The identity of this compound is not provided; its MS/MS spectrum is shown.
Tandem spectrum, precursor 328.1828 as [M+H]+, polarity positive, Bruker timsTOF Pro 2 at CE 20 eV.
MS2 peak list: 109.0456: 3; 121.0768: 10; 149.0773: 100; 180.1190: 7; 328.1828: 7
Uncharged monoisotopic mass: 327.1747. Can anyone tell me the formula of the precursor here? C19H23FN3O+. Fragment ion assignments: 180.1190 C11H15FN+, 149.0773 C10H10F+, 109.0456 C7H6F+. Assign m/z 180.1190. C11H15FN+. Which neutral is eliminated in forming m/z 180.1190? C8H8N2O. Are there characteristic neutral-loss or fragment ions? 109.0456 = fluorobenzyl. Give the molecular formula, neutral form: C19H22FN3O. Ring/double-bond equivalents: 10. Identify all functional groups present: amide; benzene ring; pyrazole; aryl fluoride. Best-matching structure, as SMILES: CN(C(=O)C1CCCc2[nH]ncc21)C(c1ccc(F)cc1)C1CC1.
